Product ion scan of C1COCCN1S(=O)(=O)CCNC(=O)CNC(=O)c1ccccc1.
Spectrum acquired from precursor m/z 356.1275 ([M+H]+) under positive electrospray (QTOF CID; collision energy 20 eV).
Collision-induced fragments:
up to 5%: 70.0656 | 5 to 30%: 88.0761, 105.0339, 134.0604, 162.0548 | over 30%: 195.0800, 269.0595
CCS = 185.9
